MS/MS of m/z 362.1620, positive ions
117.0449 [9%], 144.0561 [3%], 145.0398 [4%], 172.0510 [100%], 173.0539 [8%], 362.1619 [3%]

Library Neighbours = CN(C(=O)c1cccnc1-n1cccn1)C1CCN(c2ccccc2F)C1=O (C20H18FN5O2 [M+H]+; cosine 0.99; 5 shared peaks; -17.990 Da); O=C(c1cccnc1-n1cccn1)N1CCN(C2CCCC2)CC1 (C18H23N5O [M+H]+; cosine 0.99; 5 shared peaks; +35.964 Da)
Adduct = [M+H]+
Formula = C20H19N5O2
Fragments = 172.0510 C9H6N3O+; 145.0398 C8H5N2O+; 117.0449 C7H5N2+
Smiles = Cc1ccc(N2CCC(NC(=O)c3cccnc3-n3cccn3)C2=O)cc1
Name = N-[1-(4-methylphenyl)-2-oxopyrrolidin-3-yl]-2-(1H-pyrazol-1-yl)pyridine-3-carboxamide
Instrument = Bruker timsTOF Pro 2
Collision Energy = stepped 20/40/60 eV
Ccs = 184.9
